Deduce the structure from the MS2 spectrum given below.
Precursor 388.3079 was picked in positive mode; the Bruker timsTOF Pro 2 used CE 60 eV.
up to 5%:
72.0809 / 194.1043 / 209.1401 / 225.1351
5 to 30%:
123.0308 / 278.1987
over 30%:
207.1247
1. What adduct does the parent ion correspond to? [M+H]+
2. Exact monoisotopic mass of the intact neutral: 387.2998
3. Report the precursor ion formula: C22H38N5O+
4. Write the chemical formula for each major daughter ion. 278.1987 C14H24N5O+; 207.1247 C10H15N4O+
5. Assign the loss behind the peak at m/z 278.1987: C8H14
6. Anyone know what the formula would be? C22H37N5O
7. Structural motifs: amide; aniline nitrogen; pyrrolidine
8. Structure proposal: CC(C)(CCn1c(C(=O)N2CCCC2)nnc1N1CCC(C)(CC)C1)C1CC1
